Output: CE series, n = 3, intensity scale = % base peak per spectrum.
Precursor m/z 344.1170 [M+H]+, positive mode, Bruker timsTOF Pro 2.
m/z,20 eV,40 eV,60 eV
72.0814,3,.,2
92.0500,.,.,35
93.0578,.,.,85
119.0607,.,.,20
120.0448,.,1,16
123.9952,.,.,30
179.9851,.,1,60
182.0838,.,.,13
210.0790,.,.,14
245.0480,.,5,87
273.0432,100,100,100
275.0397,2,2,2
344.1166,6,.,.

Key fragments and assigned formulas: 273.0432 C14H10ClN2O2+; 245.0480 C13H10ClN2O+; 182.0838 C12H10N2+; 179.9851 C8H3ClNO2+; 123.9952 C6H3ClN+; 120.0448 C7H6NO+; 119.0607 C7H7N2+; 93.0578 C6H7N+
Formula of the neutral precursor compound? C18H18ClN3O2
Suggested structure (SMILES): Cc1cc(C(=O)Nc2cc(Cl)ccc2C(=O)N2CCCC2)ccn1
